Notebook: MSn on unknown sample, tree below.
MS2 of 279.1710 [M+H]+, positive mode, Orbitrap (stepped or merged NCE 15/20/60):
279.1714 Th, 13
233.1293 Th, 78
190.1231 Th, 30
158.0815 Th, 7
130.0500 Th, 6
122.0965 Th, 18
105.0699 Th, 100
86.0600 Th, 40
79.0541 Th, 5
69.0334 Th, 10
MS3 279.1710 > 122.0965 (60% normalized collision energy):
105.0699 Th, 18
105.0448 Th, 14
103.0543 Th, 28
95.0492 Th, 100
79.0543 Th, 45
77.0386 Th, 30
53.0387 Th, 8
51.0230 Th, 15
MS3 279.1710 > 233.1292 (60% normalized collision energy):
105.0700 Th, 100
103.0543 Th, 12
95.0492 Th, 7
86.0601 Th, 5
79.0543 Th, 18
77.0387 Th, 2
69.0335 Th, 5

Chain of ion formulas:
C15H23N2O3+ -(C7H11NO3)-> C8H12N+
C15H23N2O3+ -(C2H6O)-> C13H17N2O2+
Formula: C15H22N2O3
Class: Amino acids, peptides, and analogues
Name: santacruzamate A
Smiles: CCOC(=O)NCCCC(=O)NCCc1ccccc1
